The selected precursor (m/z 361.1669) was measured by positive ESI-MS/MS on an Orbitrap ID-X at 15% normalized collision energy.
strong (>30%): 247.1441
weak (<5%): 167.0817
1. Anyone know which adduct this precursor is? [M+H]+
2. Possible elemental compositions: C18H21FN4O3 (-0.4 ppm), C17H29Cl2F3 (-0.6 ppm), C10H25FN6O5S (+1.4 ppm), C13H24N6O4S (+4.6 ppm); 40 CHNOPSFCl formulas within 5 ppm
3. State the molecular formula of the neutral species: C18H21FN4O3
4. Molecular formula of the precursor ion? C18H22FN4O3+
5. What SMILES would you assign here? CCOc1ccc(C(=O)NC2CCC(Oc3ncc(F)cn3)CC2)cn1
